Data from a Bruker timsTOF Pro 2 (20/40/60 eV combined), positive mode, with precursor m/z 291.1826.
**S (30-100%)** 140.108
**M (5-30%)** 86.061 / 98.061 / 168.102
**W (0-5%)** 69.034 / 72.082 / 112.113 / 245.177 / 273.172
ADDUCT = [M+H]+
NEUTRAL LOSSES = H2O (water) to 273.172
FORMULA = C15H22N4O2
SMILES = CC(C)C(C(=O)Nc1cc(C2CC2)n[nH]1)N1CCCC1=O
